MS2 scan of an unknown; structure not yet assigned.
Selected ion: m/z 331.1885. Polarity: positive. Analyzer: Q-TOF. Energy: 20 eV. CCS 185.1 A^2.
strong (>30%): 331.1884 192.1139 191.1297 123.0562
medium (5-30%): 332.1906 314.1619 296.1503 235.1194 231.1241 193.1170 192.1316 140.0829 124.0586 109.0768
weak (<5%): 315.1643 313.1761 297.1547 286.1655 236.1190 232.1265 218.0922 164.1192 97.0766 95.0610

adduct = [M+H]+
precursor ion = C16H23N6O2+
formula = C16H22N6O2
rdbe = 9
smiles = CCn1nccc1C1NC(=O)CCC1NC(=O)c1cc(C)nn1C
